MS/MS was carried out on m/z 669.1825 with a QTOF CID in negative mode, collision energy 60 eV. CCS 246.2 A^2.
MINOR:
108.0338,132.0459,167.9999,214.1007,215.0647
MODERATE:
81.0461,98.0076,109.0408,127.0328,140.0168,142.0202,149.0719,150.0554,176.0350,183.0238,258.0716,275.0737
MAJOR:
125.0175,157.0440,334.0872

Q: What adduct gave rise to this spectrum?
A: [2M-H]-
Q: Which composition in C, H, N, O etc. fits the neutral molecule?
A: C15H17N3O4S
Q: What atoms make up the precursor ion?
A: C30H33N6O8S2-
Q: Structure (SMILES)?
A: COCc1nc(CNC(=O)NCc2ccc(C(=O)O)cc2)cs1
